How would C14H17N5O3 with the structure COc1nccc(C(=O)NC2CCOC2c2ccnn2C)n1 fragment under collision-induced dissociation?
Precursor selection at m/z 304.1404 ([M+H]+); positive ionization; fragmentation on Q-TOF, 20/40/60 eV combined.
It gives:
|MZ|rel. int.|
|---:|---:|
|286.1306|100|
|304.1411|84|
|109.0399|60|
|222.0881|49|
|268.1199|34|
|151.0870|30|
|95.0604|30|
|176.0822|30|
|150.1029|27|
|204.0770|27|
|133.0764|19|
|123.0553|13|
CCS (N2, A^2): 174.6
